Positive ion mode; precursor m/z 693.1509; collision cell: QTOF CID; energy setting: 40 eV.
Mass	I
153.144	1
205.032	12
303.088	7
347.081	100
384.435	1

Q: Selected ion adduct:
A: [2M+H]+
Q: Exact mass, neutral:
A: 346.0720
Q: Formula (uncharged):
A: C17H15ClN2O4
Q: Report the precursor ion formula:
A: C34H31Cl2N4O8+
